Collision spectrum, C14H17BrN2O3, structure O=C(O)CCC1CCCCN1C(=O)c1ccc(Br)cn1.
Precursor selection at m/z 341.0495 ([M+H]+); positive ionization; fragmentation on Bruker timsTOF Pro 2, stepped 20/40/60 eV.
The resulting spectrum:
  mass/charge intensity [%]    assignment
     155.9450         100.0      C5H3BrN+
     183.9399          53.7     C6H3BrNO+
     323.0391          40.2 C14H16BrN2O2+
     341.0498          24.0 C14H18BrN2O3+
     173.9551           6.6
     305.0287           4.9  C14H14BrN2O+
     201.9496           4.3
      95.0861           4.3        C7H11+
      76.0192           3.6        C5H2N+
     123.0815           3.3       C8H11O+
     212.9657           2.2    C7H6BrN2O+
CCS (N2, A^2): 166.3
